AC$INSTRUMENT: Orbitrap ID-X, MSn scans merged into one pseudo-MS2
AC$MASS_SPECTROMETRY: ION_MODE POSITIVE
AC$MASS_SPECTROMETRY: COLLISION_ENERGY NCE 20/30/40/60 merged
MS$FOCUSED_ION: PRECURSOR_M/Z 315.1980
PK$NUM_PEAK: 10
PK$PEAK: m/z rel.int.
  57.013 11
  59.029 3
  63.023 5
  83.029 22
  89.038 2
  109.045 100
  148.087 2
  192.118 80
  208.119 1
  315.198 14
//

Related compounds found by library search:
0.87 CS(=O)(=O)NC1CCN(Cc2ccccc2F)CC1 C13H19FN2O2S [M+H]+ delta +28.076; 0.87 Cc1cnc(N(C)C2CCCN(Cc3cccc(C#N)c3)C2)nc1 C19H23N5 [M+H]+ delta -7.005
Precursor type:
[M+H]+
What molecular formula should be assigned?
C18H23FN4
Substructure-indicative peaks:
109.045 = fluorobenzyl
Substructure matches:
tertiary amine; benzene ring; piperidine; pyrimidine; aryl fluoride
Deduced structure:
Cc1cnc(N(C)C2CCCN(Cc3ccccc3F)C2)nc1
